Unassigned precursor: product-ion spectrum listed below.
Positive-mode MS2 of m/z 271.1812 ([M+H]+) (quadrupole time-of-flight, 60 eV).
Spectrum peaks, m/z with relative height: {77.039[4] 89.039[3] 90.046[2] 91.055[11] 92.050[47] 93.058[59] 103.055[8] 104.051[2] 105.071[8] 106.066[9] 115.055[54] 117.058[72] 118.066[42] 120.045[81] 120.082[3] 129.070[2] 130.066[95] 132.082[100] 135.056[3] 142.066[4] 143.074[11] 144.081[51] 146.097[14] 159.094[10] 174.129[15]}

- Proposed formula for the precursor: C17H23N2O+
- Which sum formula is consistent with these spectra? C17H22N2O
- Compound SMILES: CC#CCNC(=O)C(c1cccnc1)C1CCCCC1
